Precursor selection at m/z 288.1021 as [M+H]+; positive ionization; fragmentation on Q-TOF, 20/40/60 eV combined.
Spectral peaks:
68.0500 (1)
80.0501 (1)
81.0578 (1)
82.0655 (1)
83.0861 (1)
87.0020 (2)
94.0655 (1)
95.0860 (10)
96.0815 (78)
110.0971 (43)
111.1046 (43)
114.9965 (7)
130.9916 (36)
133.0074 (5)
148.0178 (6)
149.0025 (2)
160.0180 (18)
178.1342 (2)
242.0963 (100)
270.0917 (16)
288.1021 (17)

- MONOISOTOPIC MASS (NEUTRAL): 287.0940
- Proposed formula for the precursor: C11H18N3O4S+
- Peak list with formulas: 270.0917 C11H16N3O3S+, 242.0963 C10H16N3O2S+, 160.0180 C4H6N3O2S+, 130.9916 C3H3N2O2S+, 111.1046 C7H13N+, 110.0971 C7H12N+, 96.0815 C6H10N+, 95.0860 C7H11+
- Note: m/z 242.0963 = C10H16N3O2S+
- So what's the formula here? C11H17N3O4S
- Connectivity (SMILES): CC(C)C1(C(=O)O)CCN(S(=O)(=O)c2c[nH]cn2)C1
